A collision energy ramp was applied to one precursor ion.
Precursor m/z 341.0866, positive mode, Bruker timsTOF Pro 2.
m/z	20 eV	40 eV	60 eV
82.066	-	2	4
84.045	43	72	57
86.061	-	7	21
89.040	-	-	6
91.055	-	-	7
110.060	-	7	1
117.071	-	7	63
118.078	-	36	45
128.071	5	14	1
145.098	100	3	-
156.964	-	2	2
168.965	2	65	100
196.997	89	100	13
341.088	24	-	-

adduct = [M+H]+
fragments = 196.997 C9H10Br+, 145.098 C6H13N2O2+, 128.071 C6H10NO2+, 118.078 C9H10+, 117.071 C9H9+, 86.061 C4H8NO+, 84.045 C4H6NO+
formula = C15H21BrN2O2
smiles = CC(C)(NC(=O)CC1CNCCO1)c1ccc(Br)cc1
